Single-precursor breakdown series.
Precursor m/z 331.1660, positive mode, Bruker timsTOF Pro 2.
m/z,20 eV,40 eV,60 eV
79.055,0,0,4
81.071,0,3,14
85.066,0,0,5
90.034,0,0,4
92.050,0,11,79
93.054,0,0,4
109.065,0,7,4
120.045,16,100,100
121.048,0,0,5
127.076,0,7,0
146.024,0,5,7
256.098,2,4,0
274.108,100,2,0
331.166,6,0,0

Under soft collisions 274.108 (C15H16NO4+) leads; under hard collisions 120.045 (C7H6NO+) leads.
adduct	[M+H]+
fragments	274.108 C15H16NO4+, 120.045 C7H6NO+, 92.050 C6H6N+, 81.071 C6H9+
formula	C18H22N2O4
smiles	N(C(=O)c1ccc(NC(=O)CC2(C(=O)O)CCCC2)cc1)C1CC1
